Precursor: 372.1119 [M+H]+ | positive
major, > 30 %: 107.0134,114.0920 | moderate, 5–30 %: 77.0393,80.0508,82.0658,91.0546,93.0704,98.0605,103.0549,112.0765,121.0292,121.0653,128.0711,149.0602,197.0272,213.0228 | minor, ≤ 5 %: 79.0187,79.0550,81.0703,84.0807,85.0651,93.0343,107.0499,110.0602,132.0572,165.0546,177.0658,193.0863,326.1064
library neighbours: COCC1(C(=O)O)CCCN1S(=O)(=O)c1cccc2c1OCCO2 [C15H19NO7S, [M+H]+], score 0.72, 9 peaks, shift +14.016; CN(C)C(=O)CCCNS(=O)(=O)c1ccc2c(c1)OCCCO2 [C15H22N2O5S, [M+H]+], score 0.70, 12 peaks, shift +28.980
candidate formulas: C16H21NO7S (+2.0 ppm), C9H21F4N5O2S2 (-7.2 ppm), C15H14FN9S (-8.3 ppm); 114 CHNOPSFCl formulas within 10 ppm
formula: C16H21NO7S
diagnostic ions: 77.0393 = phenyl
rdbe: 7
smiles: COCC1(C(=O)O)CCCN1S(=O)(=O)c1cccc2c1OCCCO2
instrument: Bruker timsTOF Pro 2
collision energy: 40 eV
ccs: 170.7
